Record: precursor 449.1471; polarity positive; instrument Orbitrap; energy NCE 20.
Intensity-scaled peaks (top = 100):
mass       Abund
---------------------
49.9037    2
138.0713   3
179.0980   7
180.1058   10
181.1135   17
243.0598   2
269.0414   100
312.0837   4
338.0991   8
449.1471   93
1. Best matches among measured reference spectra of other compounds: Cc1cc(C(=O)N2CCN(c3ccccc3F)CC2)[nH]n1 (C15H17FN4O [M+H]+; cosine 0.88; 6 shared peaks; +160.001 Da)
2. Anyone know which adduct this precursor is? [M+H]+
3. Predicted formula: C21H25FN4O2S2
4. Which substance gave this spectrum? 1-{[4-(3,4-DIMETHYL-1H-PYRAZOL-5-YL)-2,5-DIMETHYLTHIOPHEN-3-YL]SULFONYL}-4-(2-FLUOROPHENYL)PIPERAZINE
5. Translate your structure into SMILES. Cc1[nH]nc(-c2c(C)sc(C)c2S(=O)(=O)N2CCN(c3ccccc3F)CC2)c1C
